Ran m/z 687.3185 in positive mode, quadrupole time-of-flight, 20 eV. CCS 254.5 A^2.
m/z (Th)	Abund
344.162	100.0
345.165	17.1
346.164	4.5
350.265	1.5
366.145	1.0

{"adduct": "[2M+Na]+", "neutral_mass": "332.1649", "formula": "C17H21FN4O2"}
